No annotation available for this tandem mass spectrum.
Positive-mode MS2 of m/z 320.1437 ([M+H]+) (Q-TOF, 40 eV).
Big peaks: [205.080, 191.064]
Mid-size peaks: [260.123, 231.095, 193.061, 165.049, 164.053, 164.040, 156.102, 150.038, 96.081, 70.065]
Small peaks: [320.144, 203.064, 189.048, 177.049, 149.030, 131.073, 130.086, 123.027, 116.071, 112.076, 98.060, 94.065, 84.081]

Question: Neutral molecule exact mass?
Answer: 319.1354
Question: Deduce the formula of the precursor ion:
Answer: C16H22N3O2S+
Question: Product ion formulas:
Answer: 205.080 C11H13N2S+, 191.064 C10H11N2S+, 96.081 C6H10N+
Question: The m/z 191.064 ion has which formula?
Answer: C10H11N2S+
Question: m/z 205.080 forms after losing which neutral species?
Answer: C5H9NO2
Question: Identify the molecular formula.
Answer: C16H21N3O2S
Question: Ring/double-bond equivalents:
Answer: 8
Question: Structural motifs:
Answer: carboxylic acid, tertiary amine, aniline nitrogen, benzene ring, piperazine, thiazole
Question: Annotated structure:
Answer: Cc1cccc2nc(N3CCN(CCC(=O)O)CC3C)sc12
